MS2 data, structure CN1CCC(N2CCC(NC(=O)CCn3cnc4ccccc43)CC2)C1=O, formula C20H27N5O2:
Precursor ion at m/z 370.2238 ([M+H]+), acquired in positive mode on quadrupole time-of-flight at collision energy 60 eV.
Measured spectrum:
m/e|RelativeIntensity
68.050|60
70.066|71
82.065|251
83.073|161
84.081|59
96.045|84
98.060|235
99.092|751
108.081|57
110.097|839
112.112|131
119.060|190
122.096|77
124.076|83
127.087|1000
145.040|126
153.102|163
173.071|156
179.117|60
181.134|173
